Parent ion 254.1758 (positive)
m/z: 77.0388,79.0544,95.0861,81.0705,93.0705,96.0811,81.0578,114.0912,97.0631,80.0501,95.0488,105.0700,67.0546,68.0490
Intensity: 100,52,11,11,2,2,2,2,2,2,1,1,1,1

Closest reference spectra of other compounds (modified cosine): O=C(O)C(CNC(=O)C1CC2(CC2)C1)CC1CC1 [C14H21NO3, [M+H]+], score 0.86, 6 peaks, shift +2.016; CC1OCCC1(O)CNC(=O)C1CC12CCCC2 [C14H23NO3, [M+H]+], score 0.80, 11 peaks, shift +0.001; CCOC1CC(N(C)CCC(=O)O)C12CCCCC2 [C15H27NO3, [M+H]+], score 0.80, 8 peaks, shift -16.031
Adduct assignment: [M+H]+
Neutral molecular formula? C14H23NO3
Which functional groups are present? amide, alcohol
Structure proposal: O=C(CC1CCCCC1O)NC1CC2CCC1O2
Any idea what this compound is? 2-[(1S,2R)-2-hydroxycyclohexyl]-N-{7-oxabicyclo[2.2.1]heptan-2-yl}acetamide
Instrument: Bruker timsTOF Pro 2
Which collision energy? 60 eV
Collision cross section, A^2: 163.1
